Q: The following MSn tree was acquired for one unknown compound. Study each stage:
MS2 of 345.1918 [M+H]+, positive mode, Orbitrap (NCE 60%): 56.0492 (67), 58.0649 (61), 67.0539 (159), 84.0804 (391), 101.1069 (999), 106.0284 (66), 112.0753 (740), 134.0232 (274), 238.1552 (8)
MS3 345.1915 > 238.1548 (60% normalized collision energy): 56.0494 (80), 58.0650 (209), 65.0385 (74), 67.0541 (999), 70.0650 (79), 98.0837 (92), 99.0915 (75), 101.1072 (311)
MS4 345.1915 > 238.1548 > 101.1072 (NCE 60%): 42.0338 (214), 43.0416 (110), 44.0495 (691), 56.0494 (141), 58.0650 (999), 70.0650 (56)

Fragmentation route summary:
C18H25N4O3+ -(C6H5NO)-> C12H20N3O2+ -(C7H7NO2)-> C5H13N2+
{"formula": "C18H24N4O3", "smiles": "c12cc(C(=O)N3CCC(C(=O)N4CCN(C)CC4)CC3)[nH]c1cco2"}
